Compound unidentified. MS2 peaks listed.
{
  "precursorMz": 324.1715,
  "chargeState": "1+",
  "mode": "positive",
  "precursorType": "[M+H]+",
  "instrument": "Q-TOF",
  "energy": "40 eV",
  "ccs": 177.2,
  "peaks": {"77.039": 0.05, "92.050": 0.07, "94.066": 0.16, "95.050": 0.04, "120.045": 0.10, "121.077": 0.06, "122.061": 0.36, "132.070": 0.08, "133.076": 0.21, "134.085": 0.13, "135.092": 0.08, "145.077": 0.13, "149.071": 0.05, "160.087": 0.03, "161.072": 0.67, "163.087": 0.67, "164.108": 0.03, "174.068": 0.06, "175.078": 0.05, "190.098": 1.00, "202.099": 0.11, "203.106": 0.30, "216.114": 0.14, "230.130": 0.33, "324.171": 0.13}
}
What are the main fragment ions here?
190.098 C10H12N3O+; 163.087 C9H11N2O+; 161.072 C9H9N2O+
m/z 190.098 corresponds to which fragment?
C10H12N3O+
Molecular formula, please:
C19H21N3O2
Structure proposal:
c1(C)ncc(C(=O)N2CCC(Oc3ccccc3)C2)c(C2CC2)n1
